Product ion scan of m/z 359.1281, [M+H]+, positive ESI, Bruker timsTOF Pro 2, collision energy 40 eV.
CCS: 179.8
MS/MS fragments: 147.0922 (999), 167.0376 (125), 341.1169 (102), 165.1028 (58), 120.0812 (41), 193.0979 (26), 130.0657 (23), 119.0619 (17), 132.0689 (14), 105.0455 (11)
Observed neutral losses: H2O (water) to 341.1169. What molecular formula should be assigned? C18H19ClN4O2. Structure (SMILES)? CC(=O)Nc1ccc(NC(=O)c2cc(N3CCCC3)ccn2)cc1Cl.
